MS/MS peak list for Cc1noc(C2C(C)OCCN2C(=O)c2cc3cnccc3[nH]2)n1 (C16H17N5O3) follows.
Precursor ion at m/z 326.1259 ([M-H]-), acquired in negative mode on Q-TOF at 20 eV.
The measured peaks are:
TALL | 161.036 [C8H5N2O2-] / 326.125 [C16H16N5O3-] / 117.045 [C7H5N2-]
MEDIUM | 186.067 [C10H8N3O-] / 242.093 [C13H12N3O2-] / 198.067 [C11H8N3O-] / 204.078 [C10H10N3O2-] / 212.082 [C12H10N3O-] / 230.057
SHORT | 257.104 / 170.071 [C10H8N3-] / 285.099 [C14H13N4O3-] / 296.079 [C14H10N5O3-] / 200.083 [C11H10N3O-]
Collision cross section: 180.3
